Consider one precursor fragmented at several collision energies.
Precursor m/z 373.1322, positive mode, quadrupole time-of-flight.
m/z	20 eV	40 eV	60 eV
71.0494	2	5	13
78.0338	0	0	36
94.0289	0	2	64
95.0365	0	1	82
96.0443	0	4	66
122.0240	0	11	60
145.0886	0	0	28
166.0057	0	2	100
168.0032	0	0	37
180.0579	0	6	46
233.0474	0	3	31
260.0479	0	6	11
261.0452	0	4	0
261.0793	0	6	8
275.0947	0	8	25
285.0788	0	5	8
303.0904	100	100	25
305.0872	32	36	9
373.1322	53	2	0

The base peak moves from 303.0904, C16H16ClN2O2+, at the lowest energy to 166.0057, C8H5ClNO+, at the highest.
ADDUCT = [M+H]+
FORMULA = C20H21ClN2O3
SMILES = O=C(c1ccnc(OC2CCOC2)c1)N1CCCCc2c(Cl)cccc21
